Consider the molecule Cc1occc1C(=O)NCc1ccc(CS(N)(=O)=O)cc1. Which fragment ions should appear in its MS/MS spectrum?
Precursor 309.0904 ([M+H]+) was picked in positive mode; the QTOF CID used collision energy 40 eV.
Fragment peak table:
large, >30%: m/z 104.062 [C8H8+] 109.028 [C6H5O2+]
medium, 5-30%: m/z 119.049 [C8H7O+]
small, <5%: m/z 78.046 [C6H6+] 91.054 [C7H7+] 103.054 [C8H7+] 184.042 [C8H10NO2S+]
Ion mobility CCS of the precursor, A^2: 171.5
